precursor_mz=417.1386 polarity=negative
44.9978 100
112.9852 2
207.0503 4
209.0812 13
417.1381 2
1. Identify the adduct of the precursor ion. [M+HCOO]-
2. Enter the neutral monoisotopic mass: 372.1420
3. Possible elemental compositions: C20H22FN2O2P (+0.3 ppm), C9H19F3N10OS (-3.3 ppm), C11H22F2N6O4S (+3.4 ppm), C17H24O9 (-4.4 ppm); 52 CHNOPSFCl formulas within 5 ppm
4. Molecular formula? C17H24O9
5. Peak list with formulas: 209.0812 C11H13O4-, 44.9978 CHO2-
6. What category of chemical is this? Organooxygen compounds / Carbohydrates and carbohydrate conjugates
7. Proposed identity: Syringin
8. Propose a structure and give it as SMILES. COc1cc(C=CCO)cc(OC)c1OC1OC(CO)C(O)C(O)C1O
9. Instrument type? Orbitrap ID-X
10. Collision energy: 15% (normalized)
